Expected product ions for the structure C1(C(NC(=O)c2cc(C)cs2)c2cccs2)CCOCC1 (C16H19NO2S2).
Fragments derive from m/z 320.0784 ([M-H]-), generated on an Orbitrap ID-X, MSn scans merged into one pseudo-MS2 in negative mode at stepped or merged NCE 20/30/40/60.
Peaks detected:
(41.9982,0.15) = CNO-
(51.0239,0.02) = C4H3-
(56.9803,0.35)
(70.9960,0.31)
(80.9804,0.02) = C4HS-
(82.9958,0.09) = C4H3S-
(96.0039,0.06) = C5H4S-
(97.0116,1.00) = C5H5S-
(108.0455,0.04)
(110.0608,0.13) = C6H8NO-
(149.0429,0.09) = C9H9S-
(179.0532,0.08) = C10H11OS-
(222.0588,0.13) = C11H12NO2S-
(320.0783,0.66) = C16H18NO2S2-
